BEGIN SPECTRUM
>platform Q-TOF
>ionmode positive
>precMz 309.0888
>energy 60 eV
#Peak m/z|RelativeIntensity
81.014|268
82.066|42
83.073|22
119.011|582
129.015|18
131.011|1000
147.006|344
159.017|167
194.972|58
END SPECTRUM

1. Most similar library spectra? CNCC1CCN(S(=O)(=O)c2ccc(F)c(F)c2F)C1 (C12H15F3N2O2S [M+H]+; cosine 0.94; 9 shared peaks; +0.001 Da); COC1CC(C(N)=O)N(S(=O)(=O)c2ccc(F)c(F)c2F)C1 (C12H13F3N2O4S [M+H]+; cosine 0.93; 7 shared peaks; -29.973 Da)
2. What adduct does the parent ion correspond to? [M+H]+
3. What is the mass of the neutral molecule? 308.0806
4. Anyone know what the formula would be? C12H15F3N2O2S
5. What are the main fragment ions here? 194.972 C6H2F3O2S+; 131.011 C6H2F3+; 82.066 C5H8N+
6. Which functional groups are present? secondary amine, sulfonamide, benzene ring, piperidine, aryl fluoride
7. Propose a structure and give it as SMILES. CNC1CCN(S(=O)(=O)c2cc(F)c(F)cc2F)CC1
